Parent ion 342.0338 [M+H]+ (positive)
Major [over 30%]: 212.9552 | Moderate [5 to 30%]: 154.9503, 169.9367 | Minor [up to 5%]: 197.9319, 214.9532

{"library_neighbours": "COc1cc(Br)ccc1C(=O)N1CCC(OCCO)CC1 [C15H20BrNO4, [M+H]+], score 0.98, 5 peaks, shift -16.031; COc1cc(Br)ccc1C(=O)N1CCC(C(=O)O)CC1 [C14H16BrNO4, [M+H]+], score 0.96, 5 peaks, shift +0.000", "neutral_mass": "341.0263", "formula": "C14H16BrNO4", "fragments": "212.9552 C8H6BrO2+, 169.9367 C6H3BrO+, 154.9503 C6H4Br+", "smiles": "COc1cc(Br)ccc1C(=O)N1CCC(C)(C(=O)O)C1", "instrument": "Bruker timsTOF Pro 2", "collision_energy": "40 eV", "ccs": "168.4"}
